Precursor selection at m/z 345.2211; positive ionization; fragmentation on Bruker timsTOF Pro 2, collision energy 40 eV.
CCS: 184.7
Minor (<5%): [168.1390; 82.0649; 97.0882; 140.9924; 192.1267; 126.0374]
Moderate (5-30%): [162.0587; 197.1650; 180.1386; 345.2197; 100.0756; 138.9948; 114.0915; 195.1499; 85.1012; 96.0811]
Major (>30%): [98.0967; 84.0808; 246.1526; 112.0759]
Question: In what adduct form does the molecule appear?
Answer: [M+H]+
Question: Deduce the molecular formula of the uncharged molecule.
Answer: C17H32N2O3S
Question: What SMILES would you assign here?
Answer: CC(C)(C)CCS(=O)(=O)N1CCC(CN2CCCCC2=O)CC1
